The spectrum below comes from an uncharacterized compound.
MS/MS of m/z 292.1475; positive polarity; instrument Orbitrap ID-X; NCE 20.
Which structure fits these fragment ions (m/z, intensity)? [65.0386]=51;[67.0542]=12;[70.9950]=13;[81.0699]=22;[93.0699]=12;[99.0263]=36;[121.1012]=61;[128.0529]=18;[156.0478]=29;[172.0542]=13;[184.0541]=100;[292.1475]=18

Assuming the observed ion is [M+H]+, M is 292.1475 - 1.0073 = 291.1402 Da.
Candidate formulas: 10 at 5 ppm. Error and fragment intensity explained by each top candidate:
C14H23ClFNO2 +0.3 ppm, 70%
C15H21N3OS -1.1 ppm, 100%
C8H18FN9S +4.2 ppm, 61%
C12H22FN3O2S -5.0 ppm, 100%
Equal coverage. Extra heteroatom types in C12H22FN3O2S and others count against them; C15H21N3OS stands (-1.1 ppm, RDBE 7).
Fragments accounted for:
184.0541 C7H10N3OS+, loss of C8H12
121.1012 C9H13+, loss of C6H9N3OS
93.0699 C7H9+, loss of C8H13N3OS
81.0699 C6H9+, loss of C9H13N3OS
67.0542 C5H7+, loss of C10H15N3OS
65.0386 C5H5+, loss of C10H17N3OS
Hence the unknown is O=C(c1csnn1)N(CCC1CC2CCC1C2)C1CC1, corresponding to C15H21N3OS.
